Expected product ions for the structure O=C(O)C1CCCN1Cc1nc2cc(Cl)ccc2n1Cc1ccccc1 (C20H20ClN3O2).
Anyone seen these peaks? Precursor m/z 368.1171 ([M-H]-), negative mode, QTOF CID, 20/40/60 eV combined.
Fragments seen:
Big peaks, >30% | 368.1152
Mid-size peaks, 5-30% | 255.0699 241.0536 164.0155
Small peaks, <5% | 240.0466 204.0337 177.0190
CCS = 200.0
